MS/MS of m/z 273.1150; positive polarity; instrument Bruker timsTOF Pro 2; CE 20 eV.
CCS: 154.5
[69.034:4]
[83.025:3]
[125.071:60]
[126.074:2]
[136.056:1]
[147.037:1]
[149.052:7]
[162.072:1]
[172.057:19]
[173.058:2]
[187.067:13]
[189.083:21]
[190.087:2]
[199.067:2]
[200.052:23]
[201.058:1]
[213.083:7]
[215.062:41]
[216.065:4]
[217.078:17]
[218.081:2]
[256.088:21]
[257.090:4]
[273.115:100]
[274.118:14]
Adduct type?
[M+H]+
What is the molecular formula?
C14H13FN4O
Interpreted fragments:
256.088 C14H11FN3O+, 217.078 C12H10FN2O+, 215.062 C12H8FN2O+, 189.083 C11H10FN2+, 187.067 C11H8FN2+, 172.057 C11H7FN+, 149.052 C8H6FN2+, 125.071 C6H9N2O+
Best-matching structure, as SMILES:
Cc1noc(C2CCN(c3cccc(F)c3C#N)C2)n1
